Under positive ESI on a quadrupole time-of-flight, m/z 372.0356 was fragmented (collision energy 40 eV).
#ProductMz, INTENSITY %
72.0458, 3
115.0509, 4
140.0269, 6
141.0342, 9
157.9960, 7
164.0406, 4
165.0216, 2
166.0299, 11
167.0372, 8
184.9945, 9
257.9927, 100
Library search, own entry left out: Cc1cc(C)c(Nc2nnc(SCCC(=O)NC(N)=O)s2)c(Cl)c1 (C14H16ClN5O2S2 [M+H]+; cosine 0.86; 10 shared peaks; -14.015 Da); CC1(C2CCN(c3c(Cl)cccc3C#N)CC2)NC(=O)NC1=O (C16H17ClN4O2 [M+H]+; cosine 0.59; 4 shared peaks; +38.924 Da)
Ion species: [M+H]+
MolecularFormula: C13H14ClN5O2S2
State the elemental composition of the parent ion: C13H15ClN5O2S2+
Exercise: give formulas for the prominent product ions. 257.9927 C9H9ClN3S2+, 184.9945 C5H5N4S2+, 140.0269 C7H7ClN+, 115.0509 C4H7N2O2+
RDBE: 9
In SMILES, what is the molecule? Cc1ccc(Nc2nnc(SCCC(=O)NC(N)=O)s2)cc1Cl
